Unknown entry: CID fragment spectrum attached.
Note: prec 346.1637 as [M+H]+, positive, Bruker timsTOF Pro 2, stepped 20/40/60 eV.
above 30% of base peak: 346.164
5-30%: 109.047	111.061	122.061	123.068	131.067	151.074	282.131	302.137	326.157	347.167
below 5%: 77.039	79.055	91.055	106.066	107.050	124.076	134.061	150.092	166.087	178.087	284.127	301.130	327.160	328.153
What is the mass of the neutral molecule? 345.1552. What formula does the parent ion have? C17H23F3NO3+. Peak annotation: 326.157 C17H22F2NO3+; 131.067 C7H9F2+; 123.068 C7H9NO+. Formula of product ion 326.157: C17H22F2NO3+. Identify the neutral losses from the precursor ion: FH (hydrogen fluoride) to 326.157. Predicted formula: C17H22F3NO3. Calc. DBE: 6. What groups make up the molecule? amide; alcohol; benzene ring; trifluoromethyl. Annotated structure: Cc1cc(NC(=O)C2CCCCC2C(F)(F)F)ccc1OCCO.
